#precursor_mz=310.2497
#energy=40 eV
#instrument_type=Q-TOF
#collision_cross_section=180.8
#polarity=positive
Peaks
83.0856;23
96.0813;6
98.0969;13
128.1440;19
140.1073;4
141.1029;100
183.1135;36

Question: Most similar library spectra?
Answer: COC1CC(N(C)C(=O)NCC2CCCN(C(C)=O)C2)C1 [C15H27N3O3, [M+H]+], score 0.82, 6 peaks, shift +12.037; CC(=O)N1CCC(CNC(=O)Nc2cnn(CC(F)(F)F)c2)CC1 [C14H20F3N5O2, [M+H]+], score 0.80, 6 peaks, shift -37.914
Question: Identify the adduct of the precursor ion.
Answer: [M+H]+
Question: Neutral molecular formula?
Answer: C17H31N3O2
Question: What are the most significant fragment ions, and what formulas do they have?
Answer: 183.1135 C9H15N2O2+; 141.1029 C7H13N2O+; 140.1073 C8H14NO+; 128.1440 C8H18N+; 98.0969 C6H12N+; 96.0813 C6H10N+; 83.0856 C6H11+
Question: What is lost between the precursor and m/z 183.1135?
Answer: C8H17N
Question: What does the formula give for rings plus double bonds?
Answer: 4
Question: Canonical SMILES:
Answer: CCN(C(=O)NCC1CCCN(C(C)=O)C1)C1CC(C)(C)C1
